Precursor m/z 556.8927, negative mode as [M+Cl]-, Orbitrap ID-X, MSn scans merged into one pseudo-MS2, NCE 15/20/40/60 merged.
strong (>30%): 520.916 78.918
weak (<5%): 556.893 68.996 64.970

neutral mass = 521.9248
precursor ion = C20H16Br2ClN2O3S-
fragments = 520.916 C20H15Br2N2O3S-, 78.918 Br-
neutral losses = ClH (hydrogen chloride) to 520.916
diagnostic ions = 78.918 = bromide
formula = C20H16Br2N2O3S
rdbe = 13
class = Benzenoids > Benzene and substituted derivatives > Anilides
groups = amide; sulfonamide; benzene ring; aryl bromide
name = RS-1
smiles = O=C(Nc1ccc(Br)cc1)c1ccc(Br)c(S(=O)(=O)NCc2ccccc2)c1
